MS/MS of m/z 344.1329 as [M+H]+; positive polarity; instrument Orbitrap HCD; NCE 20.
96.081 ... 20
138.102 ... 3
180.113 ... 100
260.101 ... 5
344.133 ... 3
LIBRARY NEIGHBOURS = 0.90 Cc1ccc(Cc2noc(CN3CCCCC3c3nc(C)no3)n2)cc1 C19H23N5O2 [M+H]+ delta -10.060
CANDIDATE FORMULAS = C14H16F3N5O2 (0.0 ppm), C10H22ClN5O6 (-0.7 ppm), C11H20ClF6N3 (+1.8 ppm), C9H19F6N5S (-2.7 ppm); 31 CHNOPSFCl formulas within 5 ppm
FORMULA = C14H16F3N5O2
GROUPS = tertiary amine; piperidine; pyrimidine; trifluoromethyl
SMILES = Cc1nc(CN2CCC(Oc3nccc(C(F)(F)F)n3)CC2)no1
